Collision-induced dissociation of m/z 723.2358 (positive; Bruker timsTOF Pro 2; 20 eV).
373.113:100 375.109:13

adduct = [2M+Na]+
formula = C16H22N4OS2
precursor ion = C32H44N8NaO2S4+
rdbe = 8
